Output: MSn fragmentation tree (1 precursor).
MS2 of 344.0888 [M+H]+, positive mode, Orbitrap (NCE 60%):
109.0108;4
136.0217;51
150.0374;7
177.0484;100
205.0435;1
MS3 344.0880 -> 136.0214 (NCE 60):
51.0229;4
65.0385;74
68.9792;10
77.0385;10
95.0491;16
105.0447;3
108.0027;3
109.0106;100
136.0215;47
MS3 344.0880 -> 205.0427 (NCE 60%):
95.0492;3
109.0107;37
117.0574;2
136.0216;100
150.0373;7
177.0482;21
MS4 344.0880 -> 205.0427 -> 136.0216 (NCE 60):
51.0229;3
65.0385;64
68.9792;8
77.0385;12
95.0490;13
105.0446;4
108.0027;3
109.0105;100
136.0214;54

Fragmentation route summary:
C17H18N3OS2+ -(C10H12N2OS)-> C7H6NS+
C17H18N3OS2+ -(C7H9NS)-> C10H9N2OS+ -(C3H3NO)-> C7H6NS+
Q: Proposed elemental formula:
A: C17H17N3OS2
Q: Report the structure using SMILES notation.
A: CSc1ccccc1NC(=O)CN(C)c1nc2ccccc2s1
